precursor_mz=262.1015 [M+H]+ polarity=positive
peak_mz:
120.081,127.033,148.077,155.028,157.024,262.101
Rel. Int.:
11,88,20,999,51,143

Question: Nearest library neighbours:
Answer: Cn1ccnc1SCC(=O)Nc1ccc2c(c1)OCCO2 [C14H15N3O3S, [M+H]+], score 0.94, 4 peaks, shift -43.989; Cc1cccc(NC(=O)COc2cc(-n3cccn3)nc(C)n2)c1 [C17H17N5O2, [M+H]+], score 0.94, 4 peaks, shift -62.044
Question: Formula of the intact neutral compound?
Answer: C13H15N3OS
Question: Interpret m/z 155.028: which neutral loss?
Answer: C7H9N
Question: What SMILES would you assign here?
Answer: c1ccc(N(C)C(=O)CSc2nccn2C)cc1
Question: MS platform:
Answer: Bruker timsTOF Pro 2
Question: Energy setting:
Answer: 20 eV
Question: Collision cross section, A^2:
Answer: 156.1
